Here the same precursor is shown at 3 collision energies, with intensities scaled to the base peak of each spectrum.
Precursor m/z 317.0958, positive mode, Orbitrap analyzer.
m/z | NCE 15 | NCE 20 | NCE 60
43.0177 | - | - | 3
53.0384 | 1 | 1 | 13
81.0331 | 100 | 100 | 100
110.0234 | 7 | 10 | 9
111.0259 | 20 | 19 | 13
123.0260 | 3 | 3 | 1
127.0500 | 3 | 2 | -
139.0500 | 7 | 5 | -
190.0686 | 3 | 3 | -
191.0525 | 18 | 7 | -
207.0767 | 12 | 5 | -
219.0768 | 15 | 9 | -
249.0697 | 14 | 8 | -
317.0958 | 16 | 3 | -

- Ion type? [M+H]+
- Give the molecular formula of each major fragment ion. 249.0697 C12H13N2O2S+, 219.0768 C11H11N2O3+, 207.0767 C10H11N2O3+, 191.0525 C11H11OS+, 111.0259 C6H7S+, 81.0331 C5H5O+, 53.0384 C4H5+
- Give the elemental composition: C16H16N2O3S
- Candidate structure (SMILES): Cc1oncc1C(=O)N(CCc1cccs1)Cc1ccoc1
